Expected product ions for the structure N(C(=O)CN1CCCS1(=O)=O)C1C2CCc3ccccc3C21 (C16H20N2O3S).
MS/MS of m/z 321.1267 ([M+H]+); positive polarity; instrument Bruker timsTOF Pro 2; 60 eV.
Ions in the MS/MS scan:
128.063:100[C10H8+] 115.054:15[C9H7+] 155.086:15 117.066:14 92.058:12 126.046:12[C10H6+] 127.056:12 127.053:12 155.061:10[C10H7N2+] 143.087:9[C11H11+]
Ion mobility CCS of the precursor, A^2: 168.1
